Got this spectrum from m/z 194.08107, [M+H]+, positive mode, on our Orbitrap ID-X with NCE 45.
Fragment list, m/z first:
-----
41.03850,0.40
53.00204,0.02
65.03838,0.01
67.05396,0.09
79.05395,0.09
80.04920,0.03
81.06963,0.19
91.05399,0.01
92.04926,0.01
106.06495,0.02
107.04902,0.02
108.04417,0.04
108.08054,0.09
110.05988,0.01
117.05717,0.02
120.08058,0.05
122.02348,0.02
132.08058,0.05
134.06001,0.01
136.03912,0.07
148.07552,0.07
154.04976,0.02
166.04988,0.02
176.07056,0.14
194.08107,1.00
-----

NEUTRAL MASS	193.0739
FORMULA	C10H11NO3
FRAGMENTS	176.07056 C10H10NO2+; 108.08054 C7H10N+; 41.03850 C3H5+
NEUTRAL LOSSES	H2O (water) to 176.07056
RDBE	6
GROUPS	carboxylic acid, pyridine
SMILES	c1(=O)cc(C)n(C2CC2)cc1C(=O)O
